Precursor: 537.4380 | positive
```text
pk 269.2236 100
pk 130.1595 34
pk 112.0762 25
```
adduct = [2M+H]+
formula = C15H28N2O2
precursor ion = C30H57N4O4+
fragments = 269.2236 C15H29N2O2+; 130.1595 C8H20N+; 112.0762 C6H10NO+
groups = amide, lactam
smiles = CCCCN(CCCC)C(=O)C1CC(C)CC(=O)N1
instrument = Bruker timsTOF Pro 2
collision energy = 40 eV
ccs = 239.5
